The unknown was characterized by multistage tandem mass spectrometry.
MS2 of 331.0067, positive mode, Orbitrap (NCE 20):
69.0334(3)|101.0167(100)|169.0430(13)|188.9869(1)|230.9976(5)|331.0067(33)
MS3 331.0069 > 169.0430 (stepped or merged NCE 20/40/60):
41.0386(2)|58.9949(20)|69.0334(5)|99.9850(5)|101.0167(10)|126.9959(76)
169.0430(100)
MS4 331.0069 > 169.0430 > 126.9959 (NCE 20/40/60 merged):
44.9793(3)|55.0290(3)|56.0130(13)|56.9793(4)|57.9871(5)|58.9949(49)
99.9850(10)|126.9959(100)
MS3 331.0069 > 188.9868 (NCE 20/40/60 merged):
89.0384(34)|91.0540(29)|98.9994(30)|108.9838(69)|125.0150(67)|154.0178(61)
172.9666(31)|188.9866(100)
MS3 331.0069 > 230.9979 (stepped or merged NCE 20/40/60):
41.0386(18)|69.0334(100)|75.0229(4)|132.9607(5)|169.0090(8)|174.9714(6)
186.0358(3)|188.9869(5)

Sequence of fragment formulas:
C13H13Cl2N2O2S+ -(C6H4Cl2O)-> C7H9N2OS+ -(C3H6)-> C4H3N2OS+
C13H13Cl2N2O2S+ -(C5H6N2OS)-> C8H7Cl2O+
C13H13Cl2N2O2S+ -(C3H4N2S)-> C10H9Cl2O2+
Which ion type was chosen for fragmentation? [M+H]+. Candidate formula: C13H12Cl2N2O2S. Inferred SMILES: O=C(CCCOc1ccc(Cl)cc1Cl)Nc1nccs1.
